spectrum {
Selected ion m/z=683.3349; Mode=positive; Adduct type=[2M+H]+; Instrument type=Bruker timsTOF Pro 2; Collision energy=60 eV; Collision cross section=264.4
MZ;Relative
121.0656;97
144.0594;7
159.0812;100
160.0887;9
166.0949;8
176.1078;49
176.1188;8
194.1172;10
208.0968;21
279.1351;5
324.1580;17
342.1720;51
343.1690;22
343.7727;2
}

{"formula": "C20H23NO4", "name": "1-[4-hydroxy-2-(3-methoxyphenyl)pyrrolidin-1-yl]-2-(4-methoxyphenyl)ethan-1-one", "smiles": "COc1ccc(CC(=O)N2CC(O)CC2c2cccc(OC)c2)cc1"}
